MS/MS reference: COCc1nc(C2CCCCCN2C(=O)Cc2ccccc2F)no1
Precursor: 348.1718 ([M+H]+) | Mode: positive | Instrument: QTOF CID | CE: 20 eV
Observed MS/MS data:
98.0966, 100 = C6H12N+
109.0449, 3 = C7H6F+
123.0915, 2 = C7H11N2+
212.1399, 19 = C10H18N3O2+
234.1295, 46 = C14H17FNO+
288.1500, 2 = C16H19FN3O+
348.1719, 10 = C18H23FN3O3+
CCS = 177.3
